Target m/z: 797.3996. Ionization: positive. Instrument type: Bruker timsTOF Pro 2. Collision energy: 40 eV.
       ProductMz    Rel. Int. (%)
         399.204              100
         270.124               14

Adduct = [2M+H]+
Formula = C21H26N4O4
Fragments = 270.124 C15H16N3O2+
Smiles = CC(C)(C)c1cc(C(=O)Nc2ccc(C(=O)N3CCC(C(=O)O)CC3)cc2)[nH]n1
